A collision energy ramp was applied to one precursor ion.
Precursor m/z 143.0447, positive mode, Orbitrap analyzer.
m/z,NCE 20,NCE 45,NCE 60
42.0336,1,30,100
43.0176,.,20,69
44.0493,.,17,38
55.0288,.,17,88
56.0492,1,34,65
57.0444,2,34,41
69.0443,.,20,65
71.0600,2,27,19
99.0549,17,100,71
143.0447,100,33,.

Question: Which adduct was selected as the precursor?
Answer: [M+H]+
Question: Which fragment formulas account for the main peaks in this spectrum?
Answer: 99.0549 C4H7N2O+, 71.0600 C3H7N2+, 69.0443 C3H5N2+, 57.0444 C2H5N2+, 55.0288 C2H3N2+
Question: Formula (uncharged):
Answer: C5H6N2O3
Question: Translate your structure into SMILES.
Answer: Cn1c(C(=O)O)c[nH]c1=O
